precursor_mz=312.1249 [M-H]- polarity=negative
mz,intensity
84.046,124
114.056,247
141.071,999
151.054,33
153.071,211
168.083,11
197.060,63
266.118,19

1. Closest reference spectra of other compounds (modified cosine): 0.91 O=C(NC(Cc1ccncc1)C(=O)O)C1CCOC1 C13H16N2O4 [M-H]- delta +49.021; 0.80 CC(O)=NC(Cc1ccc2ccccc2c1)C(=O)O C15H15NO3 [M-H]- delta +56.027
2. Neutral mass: 313.1314
3. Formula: C18H19NO4
4. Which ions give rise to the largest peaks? 197.060 C13H9O2-, 153.071 C12H9-, 151.054 C12H7-, 141.071 C11H9-, 114.056 C5H8NO2-, 84.046 C4H6NO-
5. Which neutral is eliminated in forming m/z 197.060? C5H9NO2
6. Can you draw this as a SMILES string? O=C(O)C(Cc1cccc2ccccc12)NC(=O)C1CCCO1
7. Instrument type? Bruker timsTOF Pro 2
8. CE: 40 eV
9. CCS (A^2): 172.4
